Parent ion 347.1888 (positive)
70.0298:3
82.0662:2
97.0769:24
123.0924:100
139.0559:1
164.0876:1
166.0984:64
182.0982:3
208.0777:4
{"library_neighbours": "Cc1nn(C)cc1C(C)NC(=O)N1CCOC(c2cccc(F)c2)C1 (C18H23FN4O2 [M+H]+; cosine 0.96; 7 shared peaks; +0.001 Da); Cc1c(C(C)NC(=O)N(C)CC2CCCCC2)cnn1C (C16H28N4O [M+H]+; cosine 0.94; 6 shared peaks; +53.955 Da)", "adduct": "[M+H]+", "candidate_formulas": "C18H23FN4O2 (+2.9 ppm), C10H28ClFN8S (-4.3 ppm), C16H31N2O2PS (-8.3 ppm); 42 CHNOPSFCl formulas within 10 ppm", "formula": "C18H23FN4O2", "rdbe": "9", "smiles": "Cc1nn(C)cc1C(C)NC(=O)N1CCOC(c2ccccc2F)C1", "name": "N-[1-(1,3-dimethyl-1H-pyrazol-4-yl)ethyl]-2-(2-fluorophenyl)morpholine-4-carboxamide", "instrument": "Bruker timsTOF Pro 2", "collision_energy": "40 eV", "ccs": "188.0"}
